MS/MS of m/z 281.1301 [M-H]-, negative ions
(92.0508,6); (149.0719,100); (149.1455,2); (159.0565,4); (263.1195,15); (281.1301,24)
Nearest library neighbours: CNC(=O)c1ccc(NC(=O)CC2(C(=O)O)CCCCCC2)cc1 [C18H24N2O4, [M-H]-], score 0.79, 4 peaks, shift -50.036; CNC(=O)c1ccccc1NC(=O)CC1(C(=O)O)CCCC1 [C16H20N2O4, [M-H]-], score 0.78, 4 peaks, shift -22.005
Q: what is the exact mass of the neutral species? 282.1368
Give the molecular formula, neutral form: C17H18N2O2
What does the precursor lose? H2O (water) to 263.1195
Give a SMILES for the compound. c1(NC(=O)CCc2ccccc2)ccccc1C(=O)NC
Instrument: Bruker timsTOF Pro 2
Which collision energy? 20 eV
Collision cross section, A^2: 170.4
